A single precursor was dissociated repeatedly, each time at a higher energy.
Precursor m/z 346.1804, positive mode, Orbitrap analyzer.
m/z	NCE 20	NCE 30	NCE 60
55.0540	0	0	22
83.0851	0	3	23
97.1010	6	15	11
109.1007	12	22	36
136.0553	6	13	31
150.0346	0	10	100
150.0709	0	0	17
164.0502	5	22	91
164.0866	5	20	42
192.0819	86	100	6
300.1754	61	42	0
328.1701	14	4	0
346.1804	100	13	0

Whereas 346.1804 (C20H25FNO3+) is the most intense fragment under gentle conditions, 150.0346 (C8H5FNO+) prevails under harsh ones.
Precursor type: [M+H]+
Assign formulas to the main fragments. 328.1701 C20H23FNO2+, 300.1754 C19H23FNO+, 192.0819 C11H11FNO+, 164.0866 C10H11FN+, 164.0502 C9H7FNO+, 150.0709 C9H9FN+, 150.0346 C8H5FNO+, 136.0553 C8H7FN+
Which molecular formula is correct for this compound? C20H24FNO3
Structural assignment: CC1CCc2cc(F)ccc2N1C(=O)C12CCC(C)(C(=O)O1)C2(C)C
